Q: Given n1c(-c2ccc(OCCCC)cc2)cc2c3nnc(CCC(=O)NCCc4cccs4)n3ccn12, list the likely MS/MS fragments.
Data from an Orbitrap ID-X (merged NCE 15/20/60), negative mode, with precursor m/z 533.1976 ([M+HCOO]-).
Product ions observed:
44.998 1000 | 487.193 987 C26H27N6O2S- | 306.135 631 C17H16N5O- | 249.064 403
